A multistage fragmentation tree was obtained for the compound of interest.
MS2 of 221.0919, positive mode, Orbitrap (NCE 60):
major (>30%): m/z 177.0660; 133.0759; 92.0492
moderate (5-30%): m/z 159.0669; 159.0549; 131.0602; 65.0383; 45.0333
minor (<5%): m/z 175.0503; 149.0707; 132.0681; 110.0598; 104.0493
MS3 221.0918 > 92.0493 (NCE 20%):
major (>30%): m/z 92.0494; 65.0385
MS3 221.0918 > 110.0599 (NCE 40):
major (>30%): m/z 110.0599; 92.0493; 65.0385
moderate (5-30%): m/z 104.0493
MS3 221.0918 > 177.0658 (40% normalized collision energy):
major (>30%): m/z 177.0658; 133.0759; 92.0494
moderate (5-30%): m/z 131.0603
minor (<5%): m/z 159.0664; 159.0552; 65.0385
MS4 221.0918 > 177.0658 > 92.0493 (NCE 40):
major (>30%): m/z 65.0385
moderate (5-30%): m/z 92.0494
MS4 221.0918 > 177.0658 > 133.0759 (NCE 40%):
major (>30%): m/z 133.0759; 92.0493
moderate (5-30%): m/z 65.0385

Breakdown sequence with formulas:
C11H13N2O3+ -(C2H4O)-> C9H9N2O2+ -(CO2)-> C8H9N2+
1. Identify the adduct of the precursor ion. [M+H]+
2. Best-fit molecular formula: C11H12N2O3
3. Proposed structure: Cc1nc2cc(C(=O)O)ccc2n1CCO
